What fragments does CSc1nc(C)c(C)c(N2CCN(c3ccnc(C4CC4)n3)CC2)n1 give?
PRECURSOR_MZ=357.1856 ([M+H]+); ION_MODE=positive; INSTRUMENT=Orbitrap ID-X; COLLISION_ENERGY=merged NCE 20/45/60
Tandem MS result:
- 94.0647=2
- 95.0600=3
- 119.0599=2 (C7H7N2+)
- 135.0913=3
- 150.1022=3 (C8H12N3+)
- 162.1024=17 (C9H12N3+)
- 176.1179=6 (C10H14N3+)
- 188.1181=18 (C11H14N3+)
- 196.0902=26 (C9H14N3S+)
- 206.0744=2 (C10H12N3S+)
- 222.1060=32 (C11H16N3S+)
- 357.1850=100 (C18H25N6S+)
